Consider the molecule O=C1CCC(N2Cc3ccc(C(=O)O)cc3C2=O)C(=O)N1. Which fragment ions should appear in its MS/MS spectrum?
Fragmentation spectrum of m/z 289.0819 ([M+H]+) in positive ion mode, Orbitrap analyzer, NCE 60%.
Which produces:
m=84.044;h=46
m=105.070;h=11
m=132.044;h=10
m=133.028;h=10
m=133.052;h=16
m=160.039;h=15
m=176.034;h=20
m=178.050;h=100
m=188.071;h=10
m=216.066;h=32
